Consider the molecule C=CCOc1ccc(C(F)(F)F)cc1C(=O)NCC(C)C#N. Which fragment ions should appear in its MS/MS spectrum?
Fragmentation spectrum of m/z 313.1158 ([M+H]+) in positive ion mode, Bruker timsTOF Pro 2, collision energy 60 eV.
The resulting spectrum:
>30%: 113.0200	127.0357	133.0454	145.0262	161.0211	189.0156
5-30%: 173.0210	201.0164
CCS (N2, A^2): 168.9
